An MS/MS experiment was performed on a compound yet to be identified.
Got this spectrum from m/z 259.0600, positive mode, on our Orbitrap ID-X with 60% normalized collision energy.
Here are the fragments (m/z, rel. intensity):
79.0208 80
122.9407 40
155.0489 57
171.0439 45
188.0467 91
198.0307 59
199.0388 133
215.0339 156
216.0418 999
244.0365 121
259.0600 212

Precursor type [M+H]+; M(neutral) = 259.0600 - 1.0073 = 258.0527 Da.
Candidates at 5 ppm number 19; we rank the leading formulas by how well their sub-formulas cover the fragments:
C14H10O5 -0.4 ppm, 93%
C12H12F2O2S +0.5 ppm, 92%
C6H12ClFN4O4 -1.5 ppm, 82%
C8H11N4O4P +3.6 ppm, 80%
C9H11ClN4O3 +2.9 ppm, 73%
Tie-break: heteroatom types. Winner C14H10O5 (-0.4 ppm, RDBE 10); runner-up C12H12F2O2S needs more element kinds.
Fragment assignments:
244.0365 C13H8O5+, loss of a methyl radical (CH3)
216.0418 C12H8O4+, loss of C2H3O
215.0339 C12H7O4+, loss of C2H4O
199.0388 C12H7O3+, loss of C2H4O2
198.0307 C12H6O3+, loss of C2H5O2
Which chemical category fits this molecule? Organoheterocyclic compounds > Benzopyrans
This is Gentisin (C14H10O5): c12c(O)cc(OC)cc1oc1ccc(O)cc1c2=O
